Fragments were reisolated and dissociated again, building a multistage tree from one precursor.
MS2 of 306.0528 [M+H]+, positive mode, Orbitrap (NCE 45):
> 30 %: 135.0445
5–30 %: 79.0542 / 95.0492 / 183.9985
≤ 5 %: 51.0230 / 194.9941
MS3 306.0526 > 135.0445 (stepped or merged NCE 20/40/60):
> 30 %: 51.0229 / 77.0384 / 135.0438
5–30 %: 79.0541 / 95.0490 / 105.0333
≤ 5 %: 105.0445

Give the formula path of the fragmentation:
C15H13ClNO4+ -(C7H6ClNO2)-> C8H7O2+
Q: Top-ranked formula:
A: C15H12ClNO4
Q: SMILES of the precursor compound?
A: O=C(O)c1cc(NCc2ccc3c(c2)OCO3)ccc1Cl
